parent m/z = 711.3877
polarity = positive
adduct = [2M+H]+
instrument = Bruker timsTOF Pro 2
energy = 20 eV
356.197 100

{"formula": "C20H25N3O3", "precursor_ion": "C40H51N6O6+", "fragments": "356.197 C20H26N3O3+"}
